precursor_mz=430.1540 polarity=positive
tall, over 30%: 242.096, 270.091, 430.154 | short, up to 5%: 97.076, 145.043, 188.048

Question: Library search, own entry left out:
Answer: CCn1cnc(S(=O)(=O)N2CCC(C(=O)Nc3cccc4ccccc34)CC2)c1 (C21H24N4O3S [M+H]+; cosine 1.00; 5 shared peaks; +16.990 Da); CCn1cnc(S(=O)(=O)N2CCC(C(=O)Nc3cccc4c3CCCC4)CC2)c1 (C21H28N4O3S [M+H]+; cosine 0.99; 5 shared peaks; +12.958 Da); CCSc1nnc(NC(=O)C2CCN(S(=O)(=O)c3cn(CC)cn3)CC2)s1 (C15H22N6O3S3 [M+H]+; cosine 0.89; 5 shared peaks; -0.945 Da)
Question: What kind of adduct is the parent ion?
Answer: [M+H]+
Question: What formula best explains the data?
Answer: C20H23N5O4S
Question: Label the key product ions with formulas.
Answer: 270.091 C11H16N3O3S+; 242.096 C10H16N3O2S+; 97.076 C5H9N2+
Question: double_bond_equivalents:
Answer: 12
Question: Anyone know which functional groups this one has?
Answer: amide; sulfonamide; benzene ring; piperidine; imidazole
Question: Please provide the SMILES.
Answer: CCn1cnc(S(=O)(=O)N2CCC(C(=O)Nc3cccc(-c4ccno4)c3)CC2)c1
Question: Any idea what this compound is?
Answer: 1-[(1-ETHYL-1H-IMIDAZOL-4-YL)SULFONYL]-N-[3-(1,2-OXAZOL-5-YL)PHENYL]PIPERIDINE-4-CARBOXAMIDE
Question: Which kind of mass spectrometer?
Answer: Orbitrap ID-X
Question: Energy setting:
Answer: NCE 20%
